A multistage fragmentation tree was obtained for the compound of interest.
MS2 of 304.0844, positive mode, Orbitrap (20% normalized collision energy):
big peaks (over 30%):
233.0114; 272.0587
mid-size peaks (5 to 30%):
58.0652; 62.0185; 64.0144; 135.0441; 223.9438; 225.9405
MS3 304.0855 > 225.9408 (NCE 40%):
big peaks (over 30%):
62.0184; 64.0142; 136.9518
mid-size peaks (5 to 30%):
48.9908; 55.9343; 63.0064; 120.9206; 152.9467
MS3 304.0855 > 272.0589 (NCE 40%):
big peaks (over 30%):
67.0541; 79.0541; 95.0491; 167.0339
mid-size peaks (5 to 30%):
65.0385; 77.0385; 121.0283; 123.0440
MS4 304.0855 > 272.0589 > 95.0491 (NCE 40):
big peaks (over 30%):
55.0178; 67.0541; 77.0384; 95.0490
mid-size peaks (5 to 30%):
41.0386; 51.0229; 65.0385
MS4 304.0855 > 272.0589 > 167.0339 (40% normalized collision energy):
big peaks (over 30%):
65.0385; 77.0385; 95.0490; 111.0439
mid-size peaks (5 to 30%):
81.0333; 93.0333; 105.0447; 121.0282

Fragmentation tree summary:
C12H18NO6S+ -(CH4O)-> C11H14NO5S+ -(C5H7NO4S)-> C6H7O+
Q: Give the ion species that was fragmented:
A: [M+H]+
Q: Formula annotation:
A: C12H17NO6S
Q: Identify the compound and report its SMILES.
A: COCCN(C)S(=O)(=O)c1ccc(C(=O)O)cc1OC
